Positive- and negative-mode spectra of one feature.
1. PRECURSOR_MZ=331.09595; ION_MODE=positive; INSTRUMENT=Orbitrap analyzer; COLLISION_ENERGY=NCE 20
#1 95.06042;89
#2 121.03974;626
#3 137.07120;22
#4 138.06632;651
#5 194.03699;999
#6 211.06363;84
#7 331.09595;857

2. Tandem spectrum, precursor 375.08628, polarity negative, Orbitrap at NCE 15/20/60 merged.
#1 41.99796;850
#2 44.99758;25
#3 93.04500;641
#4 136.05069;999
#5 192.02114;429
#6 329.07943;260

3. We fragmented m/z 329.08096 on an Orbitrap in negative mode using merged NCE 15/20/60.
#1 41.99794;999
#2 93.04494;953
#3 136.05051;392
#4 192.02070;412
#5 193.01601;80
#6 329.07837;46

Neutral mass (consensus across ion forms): 330.0887 from 331.09595 as [M+H]+; 330.0881 from 375.08628 as [M+HCOO]-; 330.0882 from 329.08096 as [M-H]-
Composition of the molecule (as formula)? C16H15ClN4O2
List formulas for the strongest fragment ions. from the [M+H]+ precursor, 211.06363 C10H12ClN2O+, 194.03699 C10H9ClNO+, 138.06632 C6H8N3O+, 121.03974 C6H5N2O+, 95.06042 C5H7N2+
Structure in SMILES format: O=C(Nc1cccnc1)NC1CC(=O)N(c2ccc(Cl)cc2)C1
